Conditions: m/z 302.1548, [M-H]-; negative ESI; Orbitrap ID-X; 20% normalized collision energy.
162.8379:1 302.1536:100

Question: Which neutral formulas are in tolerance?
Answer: C21H21NO (-0.8 ppm), C13H23ClFN5 (-1.7 ppm), C9H24F2N5O2P (-4.9 ppm); 11 CHNOPSFCl formulas within 5 ppm
Question: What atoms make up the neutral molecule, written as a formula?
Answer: C21H21NO
Question: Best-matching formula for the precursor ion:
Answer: C21H20NO-
